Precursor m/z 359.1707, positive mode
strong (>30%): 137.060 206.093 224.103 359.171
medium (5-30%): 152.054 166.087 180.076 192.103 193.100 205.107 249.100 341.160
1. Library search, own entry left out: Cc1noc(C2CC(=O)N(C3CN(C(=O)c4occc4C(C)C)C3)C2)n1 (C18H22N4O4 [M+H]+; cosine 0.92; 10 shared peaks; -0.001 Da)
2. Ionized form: [M+H]+
3. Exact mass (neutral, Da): 358.1641
4. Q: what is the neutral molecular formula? C18H22N4O4
5. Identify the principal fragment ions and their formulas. 249.100 C11H13N4O3+; 206.093 C10H12N3O2+; 137.060 C8H9O2+
6. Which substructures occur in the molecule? amide; lactam; furan
7. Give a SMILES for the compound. o1nc(C)nc1C1CC(=O)N(C2CN(C(=O)c3oc(CC)cc3C)C2)C1
8. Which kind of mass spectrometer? Bruker timsTOF Pro 2
9. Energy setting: 20 eV
10. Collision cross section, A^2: 253.8
